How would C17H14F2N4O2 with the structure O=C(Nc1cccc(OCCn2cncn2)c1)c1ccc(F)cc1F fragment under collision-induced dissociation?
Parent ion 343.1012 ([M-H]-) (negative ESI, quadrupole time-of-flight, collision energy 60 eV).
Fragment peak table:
**w (≤ 5 %)** 68.026
**m (5–30 %)** 73.009	113.022	134.025
**s (> 30 %)** 93.015
